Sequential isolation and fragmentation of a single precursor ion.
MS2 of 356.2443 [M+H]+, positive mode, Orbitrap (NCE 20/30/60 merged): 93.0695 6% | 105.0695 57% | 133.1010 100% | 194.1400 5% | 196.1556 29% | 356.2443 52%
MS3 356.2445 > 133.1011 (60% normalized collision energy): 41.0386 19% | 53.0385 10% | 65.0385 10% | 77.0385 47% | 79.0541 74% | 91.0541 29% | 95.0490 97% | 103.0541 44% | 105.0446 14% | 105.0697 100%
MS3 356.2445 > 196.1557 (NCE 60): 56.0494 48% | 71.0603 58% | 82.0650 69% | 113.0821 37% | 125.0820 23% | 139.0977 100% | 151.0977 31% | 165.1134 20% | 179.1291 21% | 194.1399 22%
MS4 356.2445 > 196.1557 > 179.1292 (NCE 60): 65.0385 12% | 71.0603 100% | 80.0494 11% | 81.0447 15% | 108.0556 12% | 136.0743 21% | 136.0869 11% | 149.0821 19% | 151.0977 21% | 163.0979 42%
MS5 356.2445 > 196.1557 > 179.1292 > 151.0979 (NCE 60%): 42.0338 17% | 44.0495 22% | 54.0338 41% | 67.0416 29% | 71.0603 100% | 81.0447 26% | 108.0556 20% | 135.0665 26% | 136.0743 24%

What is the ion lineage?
C20H30N5O+ -(C10H17N5O)-> C10H13+
C20H30N5O+ -(C11H12O)-> C9H18N5+ -(H3N)-> C9H15N4+ -(C2H4)-> C7H11N4+
1. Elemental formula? C20H29N5O
2. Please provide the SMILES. CC(C)(C(=O)N1CCC(c2nc(N(C)C)n[nH]2)CC1)c1ccc(C)cc1
